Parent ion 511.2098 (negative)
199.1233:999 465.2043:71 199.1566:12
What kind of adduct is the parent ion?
[M+HCOO]-
What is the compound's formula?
C27H26N6O2
What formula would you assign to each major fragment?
465.2043 C27H25N6O2-, 199.1233 C13H15N2-
Calc. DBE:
18
Proposed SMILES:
O=C(Nc1cccc(Cn2nc3ccccn3c2=O)c1)N1CCCC(c2cc3ccccc3[nH]2)C1
Instrument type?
Orbitrap ID-X
Energy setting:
15% (normalized)
